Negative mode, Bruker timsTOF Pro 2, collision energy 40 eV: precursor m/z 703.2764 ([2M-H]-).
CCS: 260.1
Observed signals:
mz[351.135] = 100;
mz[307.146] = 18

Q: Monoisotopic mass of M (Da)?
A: 352.1423
Q: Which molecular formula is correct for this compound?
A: C20H20N2O4
Q: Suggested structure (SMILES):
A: O=C(O)c1cccc(CNC(=O)c2cccc(CN3CCCC3=O)c2)c1
